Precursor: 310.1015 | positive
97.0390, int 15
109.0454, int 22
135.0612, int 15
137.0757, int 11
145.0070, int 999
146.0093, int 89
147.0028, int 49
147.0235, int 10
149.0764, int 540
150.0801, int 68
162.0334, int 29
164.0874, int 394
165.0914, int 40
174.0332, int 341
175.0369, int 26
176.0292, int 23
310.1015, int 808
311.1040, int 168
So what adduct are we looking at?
[M+H]+
Give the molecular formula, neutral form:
C14H16FN3O2S
Major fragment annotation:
164.0874 C10H11FN+; 149.0764 C10H10F+; 145.0070 C4H5N2O2S+
Is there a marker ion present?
109.0454 = fluorobenzyl
Structure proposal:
Cn1cc(S(=O)(=O)N2CCC(c3cccc(F)c3)C2)cn1
Which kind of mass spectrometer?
Bruker timsTOF Pro 2
Which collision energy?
20 eV
Collision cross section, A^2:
166.9
